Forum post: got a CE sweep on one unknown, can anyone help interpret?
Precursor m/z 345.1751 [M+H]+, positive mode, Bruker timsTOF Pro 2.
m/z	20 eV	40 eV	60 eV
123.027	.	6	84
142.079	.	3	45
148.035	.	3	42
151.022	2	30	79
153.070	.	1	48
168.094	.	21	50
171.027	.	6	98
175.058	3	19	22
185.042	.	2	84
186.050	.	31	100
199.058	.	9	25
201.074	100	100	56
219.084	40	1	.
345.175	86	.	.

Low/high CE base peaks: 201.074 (C13H13S+) / 186.050 (C12H10S+).
- Fragmentation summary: 219.084 C13H15OS+; 201.074 C13H13S+; 199.058 C13H11S+; 186.050 C12H10S+; 185.042 C12H9S+; 175.058 C11H11S+; 171.027 C11H7S+; 151.022 C8H7OS+
- Molecular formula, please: C18H24N4OS
- Structure, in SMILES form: n1cn(CC)c(CNC(=O)c2cc(C)ccc2SC2CCCC2)n1
